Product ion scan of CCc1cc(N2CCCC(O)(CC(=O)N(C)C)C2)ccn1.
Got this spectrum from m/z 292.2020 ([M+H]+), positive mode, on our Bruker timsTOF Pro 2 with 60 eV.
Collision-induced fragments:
large (over 30%): 107.074 [C7H9N+],134.085 [C8H10N2+],135.092 [C8H11N2+],149.108 [C9H13N2+],162.116 [C10H14N2+],205.134 [C12H17N2O+]
medium (5 to 30%): 93.058 [C6H7N+],106.066 [C7H8N+],119.068,120.069 [C7H8N2+],123.093 [C7H11N2+],134.098 [C9H12N+],147.093 [C9H11N2+],161.109 [C10H13N2+],177.103 [C10H13N2O+],177.139 [C11H17N2+],190.111 [C11H14N2O+],201.103 [C12H13N2O+]
small (up to 5%): 121.089 [C8H11N+]
